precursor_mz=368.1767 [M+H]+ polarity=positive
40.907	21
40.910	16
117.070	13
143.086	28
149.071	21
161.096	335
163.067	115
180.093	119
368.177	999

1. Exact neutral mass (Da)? 367.1696
2. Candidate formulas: C21H22FN3O2 (-0.5 ppm), C18H23F2N3O3 (-3.6 ppm), C9H25F3N7O3P (-3.9 ppm); 31 CHNOPSFCl formulas within 5 ppm
3. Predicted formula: C21H22FN3O2
4. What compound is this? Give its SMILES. Cn1c(CNC(=O)C2(c3ccccc3)CCOCC2)nc2cc(F)ccc21
5. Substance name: N-[(5-fluoro-1-methyl-1H-1,3-benzodiazol-2-yl)methyl]-4-phenyloxane-4-carboxamide
6. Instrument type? Orbitrap ID-X
7. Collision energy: NCE 20
